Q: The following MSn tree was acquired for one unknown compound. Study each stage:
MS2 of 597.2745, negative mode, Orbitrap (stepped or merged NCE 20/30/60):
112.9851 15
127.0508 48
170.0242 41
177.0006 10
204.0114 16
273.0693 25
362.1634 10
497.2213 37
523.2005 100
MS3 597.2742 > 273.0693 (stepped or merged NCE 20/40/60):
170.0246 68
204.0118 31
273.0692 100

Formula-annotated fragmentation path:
C31H41N4O6S- -(C17H28N2O4)-> C14H13N2O2S-
adduct	[M-H]-
formula	C31H42N4O6S
smiles	CC(C(=O)NC(C(=O)N1CCCC1c1nc(C(=O)c2cccc(O)c2)cs1)C1CCCCC1)N(C)C(=O)OC(C)(C)C
name	cIAP1 ligand 1
